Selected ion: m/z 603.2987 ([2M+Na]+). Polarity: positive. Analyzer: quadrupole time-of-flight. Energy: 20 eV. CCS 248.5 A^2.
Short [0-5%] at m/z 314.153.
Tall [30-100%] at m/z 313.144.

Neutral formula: C15H19FN4O.
